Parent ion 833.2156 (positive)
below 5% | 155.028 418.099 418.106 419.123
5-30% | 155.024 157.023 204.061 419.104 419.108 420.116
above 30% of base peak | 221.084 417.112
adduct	[2M+H]+
formula	C20H18ClFN4O3
smiles	c1cc(Cl)ccc1C(CC(=O)OC)NC(=O)c1nc(C)n(-c2ccc(F)cc2)n1
instrument	Bruker timsTOF Pro 2
collision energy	stepped 20/40/60 eV
ccs	286.5
